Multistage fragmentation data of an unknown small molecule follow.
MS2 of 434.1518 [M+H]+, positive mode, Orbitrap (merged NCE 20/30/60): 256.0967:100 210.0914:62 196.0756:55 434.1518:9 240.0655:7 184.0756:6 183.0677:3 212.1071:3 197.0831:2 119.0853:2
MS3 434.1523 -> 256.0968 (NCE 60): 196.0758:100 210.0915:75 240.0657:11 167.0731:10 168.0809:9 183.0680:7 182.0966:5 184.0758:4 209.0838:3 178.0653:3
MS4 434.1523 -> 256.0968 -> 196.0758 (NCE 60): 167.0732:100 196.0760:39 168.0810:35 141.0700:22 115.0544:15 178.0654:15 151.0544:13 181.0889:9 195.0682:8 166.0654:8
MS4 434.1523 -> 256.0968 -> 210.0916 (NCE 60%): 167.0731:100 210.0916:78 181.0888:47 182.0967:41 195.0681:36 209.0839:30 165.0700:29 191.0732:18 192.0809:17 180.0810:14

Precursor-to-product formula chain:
C26H25ClNO3+ -(C11H11Cl)-> C15H14NO3+ -(C2H4O2)-> C13H10NO+
C26H25ClNO3+ -(C11H11Cl)-> C15H14NO3+ -(CH2O2)-> C14H12NO+
Molecular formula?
C26H24ClNO3
Structure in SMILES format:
c1(C2CC2)c(C=CC(=O)O)cnc2ccc(OC(C)c3c(Cl)cccc3C3CC3)cc12
